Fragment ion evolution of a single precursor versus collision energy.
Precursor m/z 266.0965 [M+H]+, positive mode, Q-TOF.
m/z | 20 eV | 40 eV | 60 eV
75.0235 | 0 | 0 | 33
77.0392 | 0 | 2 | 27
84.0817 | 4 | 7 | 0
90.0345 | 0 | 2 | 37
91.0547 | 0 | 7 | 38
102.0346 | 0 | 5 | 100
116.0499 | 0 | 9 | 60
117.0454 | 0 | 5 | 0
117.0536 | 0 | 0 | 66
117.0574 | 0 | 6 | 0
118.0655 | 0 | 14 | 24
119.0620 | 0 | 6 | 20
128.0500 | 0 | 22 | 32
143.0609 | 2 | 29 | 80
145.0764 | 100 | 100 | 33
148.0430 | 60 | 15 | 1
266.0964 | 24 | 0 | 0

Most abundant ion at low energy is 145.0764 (C9H9N2+); at high energy it is 102.0346 (C7H4N+).
Fragments: 148.0430 C5H10NO2S+; 145.0764 C9H9N2+; 143.0609 C9H7N2+; 128.0500 C9H6N+; 119.0620 C7H7N2+; 118.0655 C8H8N+; 116.0499 C8H6N+; 102.0346 C7H4N+
Formula: C12H15N3O2S
Smiles: N#Cc1ccc(NCCN2CCCS2(=O)=O)cc1
